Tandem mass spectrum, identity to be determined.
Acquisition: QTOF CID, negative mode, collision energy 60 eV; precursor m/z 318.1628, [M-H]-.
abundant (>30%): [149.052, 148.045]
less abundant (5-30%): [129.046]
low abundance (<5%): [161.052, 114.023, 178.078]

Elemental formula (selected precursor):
C17H21FN3O2-
Formula:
C17H22FN3O2
What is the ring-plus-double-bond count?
8
Substructures:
amide; benzene ring; imidazole; aryl fluoride
Putative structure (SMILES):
C(CNC(=O)C1CCOC(C)(C)C1)c1nc2cc(F)ccc2[nH]1
Compound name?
N-[2-(5-fluoro-1H-1,3-benzodiazol-2-yl)ethyl]-2,2-dimethyloxane-4-carboxamide
